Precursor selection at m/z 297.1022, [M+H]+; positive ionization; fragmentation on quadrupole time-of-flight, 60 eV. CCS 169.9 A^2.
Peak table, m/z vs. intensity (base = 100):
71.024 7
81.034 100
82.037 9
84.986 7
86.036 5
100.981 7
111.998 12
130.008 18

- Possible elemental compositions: C12H16N4O3S (+2.1 ppm), C11H21ClN2O3S (-4.1 ppm), C7H17ClN8OS (+5.0 ppm); 40 CHNOPSFCl formulas within 10 ppm
- Best-fit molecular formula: C12H16N4O3S
- Which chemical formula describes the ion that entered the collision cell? C12H17N4O3S+
- Which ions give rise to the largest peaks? 130.008 C3H4N3OS+; 111.998 C3H2N3S+; 100.981 C2HN2OS+; 86.036 C2H4N3O+; 81.034 C5H5O+
- SMILES: CCCn1c(O)nnc1SCC(=O)NCc1ccco1
- Assigned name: N-[(furan-2-yl)methyl]-2-[(5-hydroxy-4-propyl-4H-1,2,4-triazol-3-yl)sulfanyl]acetamide
